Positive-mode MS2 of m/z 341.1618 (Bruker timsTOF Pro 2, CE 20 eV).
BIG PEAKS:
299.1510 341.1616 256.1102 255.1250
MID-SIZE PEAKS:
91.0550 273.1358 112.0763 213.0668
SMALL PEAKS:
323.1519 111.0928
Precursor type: [M+H]+
Write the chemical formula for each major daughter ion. 299.1510 C16H19N4O2+, 273.1358 C14H17N4O2+, 256.1102 C14H14N3O2+, 255.1250 C14H15N4O+, 91.0550 C7H7+
Identify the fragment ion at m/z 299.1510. C16H19N4O2+
Formula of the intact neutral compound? C18H20N4O3
Rings/DBs: 11
Detected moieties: amide; lactam; benzene ring
Report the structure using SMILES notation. CC1CC(=O)NCCN1C(=O)c1ccc(=O)n(Cc2ccccc2)n1
Name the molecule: 1-(1-benzyl-6-oxo-1,6-dihydropyridazine-3-carbonyl)-7-methyl-1,4-diazepan-5-one
